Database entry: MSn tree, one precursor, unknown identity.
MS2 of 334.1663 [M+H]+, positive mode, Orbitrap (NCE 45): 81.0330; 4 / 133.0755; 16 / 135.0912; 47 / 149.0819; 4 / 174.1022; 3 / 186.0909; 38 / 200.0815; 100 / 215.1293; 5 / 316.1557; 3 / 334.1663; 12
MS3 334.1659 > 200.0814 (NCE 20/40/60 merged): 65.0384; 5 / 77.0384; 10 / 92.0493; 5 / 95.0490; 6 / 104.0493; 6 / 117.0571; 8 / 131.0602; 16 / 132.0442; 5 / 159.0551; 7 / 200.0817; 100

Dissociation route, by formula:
C19H20N5O+ -(C8H10N2)-> C11H10N3O+
Which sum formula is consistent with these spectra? C19H19N5O. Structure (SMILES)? Cc1cc(NC(=O)c2ncnc3c2CCCC3)n(-c2ccccc2)n1.
